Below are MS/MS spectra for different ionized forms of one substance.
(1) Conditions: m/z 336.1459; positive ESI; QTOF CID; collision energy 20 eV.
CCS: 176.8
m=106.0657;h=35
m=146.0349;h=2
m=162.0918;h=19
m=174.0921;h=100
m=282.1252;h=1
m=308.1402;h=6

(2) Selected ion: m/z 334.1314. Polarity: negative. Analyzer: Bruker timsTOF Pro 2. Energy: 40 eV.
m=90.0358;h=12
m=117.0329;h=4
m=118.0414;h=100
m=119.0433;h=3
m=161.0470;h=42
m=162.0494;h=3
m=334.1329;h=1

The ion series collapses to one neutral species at 335.1386 from 336.1459 as [M+H]+, 335.1387 from 334.1314 as [M-H]-.
FORMULA: C18H17N5O2
FRAGMENTS: from the [M-H]- precursor, 161.0470 C7H5N4O-, 118.0414 C6H4N3-, 117.0329 C8H5O-, 90.0358 C6H4N-
SMILES: O=C(NCc1ccc(NC(=O)C2CC2)cc1)c1ccc2[nH]nnc2c1
